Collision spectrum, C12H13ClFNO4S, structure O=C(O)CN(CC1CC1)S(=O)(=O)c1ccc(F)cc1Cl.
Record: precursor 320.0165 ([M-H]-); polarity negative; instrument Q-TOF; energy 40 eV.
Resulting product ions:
64.9715 : 4 HO2S-
111.0235 : 3
126.0564 : 21 C6H8NO2-
128.9918 : 100 C6H3ClF-
192.9530 : 31 C6H3ClFO2S-
262.0111 : 3 C10H10ClFNO2S-
CCS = 165.8
